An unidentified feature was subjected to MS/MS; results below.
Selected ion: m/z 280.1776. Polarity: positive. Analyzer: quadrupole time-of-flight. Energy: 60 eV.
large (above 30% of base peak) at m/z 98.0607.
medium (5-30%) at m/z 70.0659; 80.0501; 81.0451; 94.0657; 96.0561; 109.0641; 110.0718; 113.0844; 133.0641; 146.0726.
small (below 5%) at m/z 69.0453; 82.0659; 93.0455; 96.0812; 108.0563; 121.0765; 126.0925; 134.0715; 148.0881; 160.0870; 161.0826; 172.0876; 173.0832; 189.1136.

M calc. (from [M+H]+): 280.1776 - 1.0073 = 279.1703 Da
For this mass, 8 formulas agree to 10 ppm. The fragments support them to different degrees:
C10H22FN5O3 -1.2 ppm, 68%
C13H21N5O2 +2.9 ppm, 98%
C11H26N3O3P -3.1 ppm, 62%
C8H22ClN9 +5.9 ppm, 56%
Formula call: C13H21N5O2 | +2.9 ppm | RDBE 6
My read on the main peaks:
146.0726 C8H8N3+, loss of C5H14N2O2
110.0718 C5H8N3+, loss of C8H14N2O2
109.0641 C7H9O+, loss of C6H13N5O
98.0607 C5H8NO+, loss of C8H14N4O
96.0561 C4H6N3+, loss of C9H16N2O2
94.0657 C6H8N+, loss of C7H14N4O2
81.0451 C4H5N2+, loss of C9H17N3O2
80.0501 C5H6N+, loss of C8H16N4O2
70.0659 C4H8N+, loss of C9H14N4O2; pyrrolinium (proline/pyrrolidine immonium)
Fragment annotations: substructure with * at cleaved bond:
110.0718 *Cc1nccc(N)n1
96.0561 *c1nccc(N)n1
81.0451 *c1ccnc(*)n1
The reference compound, O(C)CC1(C(=O)NC)CCCN1Cc1nccc(N)n1, has the formula C13H21N5O2.
